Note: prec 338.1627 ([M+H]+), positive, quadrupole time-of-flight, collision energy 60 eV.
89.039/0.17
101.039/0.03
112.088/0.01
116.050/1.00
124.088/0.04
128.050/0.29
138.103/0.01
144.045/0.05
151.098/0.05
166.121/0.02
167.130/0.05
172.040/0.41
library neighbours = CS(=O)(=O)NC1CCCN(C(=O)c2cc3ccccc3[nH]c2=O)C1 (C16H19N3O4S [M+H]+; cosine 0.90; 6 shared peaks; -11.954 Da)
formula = C18H19N5O2
precursor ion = C18H20N5O2+
smiles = CC(C)c1nnc2n1CCN(C(=O)c1cc3ccccc3[nH]c1=O)C2
name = 3-[3-(propan-2-yl)-5H,6H,7H,8H-[1,2,4]triazolo[4,3-a]pyrazine-7-carbonyl]-1,2-dihydroquinolin-2-one
